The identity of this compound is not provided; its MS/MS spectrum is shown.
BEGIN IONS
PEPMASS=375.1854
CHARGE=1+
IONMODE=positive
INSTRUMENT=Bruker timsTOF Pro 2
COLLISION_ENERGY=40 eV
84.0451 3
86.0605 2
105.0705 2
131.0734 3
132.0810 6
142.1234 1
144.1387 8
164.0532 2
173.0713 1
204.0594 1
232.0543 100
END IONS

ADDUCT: [M+H]+
FORMULA: C19H26N4O2S
GROUPS: urea; benzene ring
SMILES: Cc1cc(C)cc(-c2nnc(NC(=O)N3CCCOC(C(C)C)C3)s2)c1
NAME: N-[5-(3,5-dimethylphenyl)-1,3,4-thiadiazol-2-yl]-2-(propan-2-yl)-1,4-oxazepane-4-carboxamide
